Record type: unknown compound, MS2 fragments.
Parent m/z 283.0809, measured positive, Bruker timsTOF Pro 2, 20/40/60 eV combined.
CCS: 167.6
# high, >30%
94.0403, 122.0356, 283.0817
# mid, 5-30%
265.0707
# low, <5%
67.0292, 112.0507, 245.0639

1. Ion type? [M+H]+
2. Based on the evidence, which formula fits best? C12H9F3N4O
3. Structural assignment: Nc1nccnc1C(=O)Nc1cccc(C(F)(F)F)c1
